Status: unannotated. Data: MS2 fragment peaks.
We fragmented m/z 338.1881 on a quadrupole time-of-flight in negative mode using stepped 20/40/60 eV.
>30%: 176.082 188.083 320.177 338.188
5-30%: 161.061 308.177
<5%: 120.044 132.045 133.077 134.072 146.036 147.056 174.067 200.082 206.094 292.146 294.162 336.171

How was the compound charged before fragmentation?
[M-H]-
From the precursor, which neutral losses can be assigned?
H2O (water) to 320.177; CH2O (formaldehyde) to 308.177
Best-fit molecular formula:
C20H25N3O2
Give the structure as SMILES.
Cc1cc(C)c(CNc2cc(-c3ccoc3C)nn2CCO)cc1C
